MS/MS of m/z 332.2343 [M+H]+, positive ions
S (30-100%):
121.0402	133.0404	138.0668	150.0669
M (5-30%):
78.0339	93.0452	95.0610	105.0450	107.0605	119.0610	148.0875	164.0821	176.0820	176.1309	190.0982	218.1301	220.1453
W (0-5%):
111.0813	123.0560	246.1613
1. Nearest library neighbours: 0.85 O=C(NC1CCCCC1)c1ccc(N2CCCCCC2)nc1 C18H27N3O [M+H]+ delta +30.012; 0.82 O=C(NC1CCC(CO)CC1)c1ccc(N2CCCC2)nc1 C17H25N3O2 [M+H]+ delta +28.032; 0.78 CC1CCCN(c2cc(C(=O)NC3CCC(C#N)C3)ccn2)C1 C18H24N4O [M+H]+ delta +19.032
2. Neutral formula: C19H29N3O2
3. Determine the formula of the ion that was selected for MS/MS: C19H30N3O2+
4. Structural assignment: CC1CCCN(c2cc(C(=O)NC3CC(C)OC(C)C3)ccn2)C1
5. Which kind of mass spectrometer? Bruker timsTOF Pro 2
6. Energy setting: 60 eV
7. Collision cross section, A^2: 196.0
